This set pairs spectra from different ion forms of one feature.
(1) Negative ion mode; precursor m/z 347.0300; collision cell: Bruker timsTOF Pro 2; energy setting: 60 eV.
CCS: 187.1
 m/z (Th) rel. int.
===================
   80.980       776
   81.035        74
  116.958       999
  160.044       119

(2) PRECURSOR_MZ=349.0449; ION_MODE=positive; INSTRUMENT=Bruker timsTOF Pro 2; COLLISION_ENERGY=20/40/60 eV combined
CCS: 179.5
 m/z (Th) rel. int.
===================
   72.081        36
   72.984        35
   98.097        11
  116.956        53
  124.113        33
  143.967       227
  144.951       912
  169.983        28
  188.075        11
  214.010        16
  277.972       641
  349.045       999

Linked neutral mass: 348.0373 from 347.0300 as [M-H]-, 348.0376 from 349.0449 as [M+H]+
{"formula": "C13H17ClN2O3S2", "fragments": "from the [M-H]- precursor, 160.044 C6H10NO2S-, 116.958 C4H2ClS-, 80.980 C4HS-", "smiles": "C(=O)(NC1CS(=O)(=O)CC1N1CCCC1)c1ccc(Cl)s1"}
